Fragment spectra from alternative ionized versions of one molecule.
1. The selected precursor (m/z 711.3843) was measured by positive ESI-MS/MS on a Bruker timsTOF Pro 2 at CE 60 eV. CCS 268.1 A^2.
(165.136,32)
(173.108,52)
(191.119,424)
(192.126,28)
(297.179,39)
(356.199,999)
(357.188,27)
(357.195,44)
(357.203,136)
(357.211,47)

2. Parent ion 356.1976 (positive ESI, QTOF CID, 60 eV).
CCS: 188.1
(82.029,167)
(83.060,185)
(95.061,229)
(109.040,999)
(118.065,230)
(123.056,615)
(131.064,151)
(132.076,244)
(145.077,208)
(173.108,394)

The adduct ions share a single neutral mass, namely 355.1885 from 711.3843 as [2M+H]+; 355.1903 from 356.1976 as [M+H]+.
{"formula": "C20H25N3O3", "fragments": "from the [2M+H]+ precursor, 356.199 C20H26N3O3+, 191.119 C11H15N2O+, 173.108 C11H13N2+", "smiles": "Cn1cc(C(=O)Nc2ccc(CCC(=O)O)cc2)c(C2CCCCC2)n1"}
